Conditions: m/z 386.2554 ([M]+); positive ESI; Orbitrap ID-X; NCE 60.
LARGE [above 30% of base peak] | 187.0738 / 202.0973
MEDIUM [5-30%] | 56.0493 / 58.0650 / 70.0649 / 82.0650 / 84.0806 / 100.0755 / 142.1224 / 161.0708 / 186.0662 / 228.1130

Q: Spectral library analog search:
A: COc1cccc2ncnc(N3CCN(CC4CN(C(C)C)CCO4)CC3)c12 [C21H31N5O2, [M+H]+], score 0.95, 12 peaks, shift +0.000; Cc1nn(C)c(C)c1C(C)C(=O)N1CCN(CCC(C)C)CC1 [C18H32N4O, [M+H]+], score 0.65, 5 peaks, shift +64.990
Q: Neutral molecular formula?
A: C23H34N2O3
Q: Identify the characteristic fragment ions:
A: 84.0806 = tetrahydropyridinium (piperidine type)
Q: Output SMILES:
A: COc1ccccc1C(CNC(=O)C1(C2CC2)CCOCC1)N1CCCCC1
